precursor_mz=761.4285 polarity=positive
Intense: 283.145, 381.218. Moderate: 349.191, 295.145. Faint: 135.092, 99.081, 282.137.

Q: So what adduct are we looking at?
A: [2M+H]+
Q: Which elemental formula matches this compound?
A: C23H28N2O3
Q: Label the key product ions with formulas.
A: 381.218 C23H29N2O3+, 349.191 C22H25N2O2+, 283.145 C17H19N2O2+
Q: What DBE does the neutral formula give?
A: 11
Q: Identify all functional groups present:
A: amide; methoxy; aniline nitrogen; benzene ring
Q: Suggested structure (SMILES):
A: COCC(Nc1ccc2c(c1)N(C(=O)Cc1cccc(OC)c1)CC2)C1CC1
Q: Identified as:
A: 1-{6-[(1-cyclopropyl-2-methoxyethyl)amino]-2,3-dihydro-1H-indol-1-yl}-2-(3-methoxyphenyl)ethan-1-one
Q: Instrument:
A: Bruker timsTOF Pro 2
Q: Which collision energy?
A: 40 eV
Q: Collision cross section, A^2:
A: 270.2
